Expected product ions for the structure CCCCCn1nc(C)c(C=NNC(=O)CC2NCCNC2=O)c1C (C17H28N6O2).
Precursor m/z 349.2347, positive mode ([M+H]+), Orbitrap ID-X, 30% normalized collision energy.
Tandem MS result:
- INTENSE: 209.1757, 99.0548
- MODERATE: 71.0600, 251.1863, 289.1658, 141.0653, 192.1491
- FAINT: 113.0705, 349.2328, 235.1551
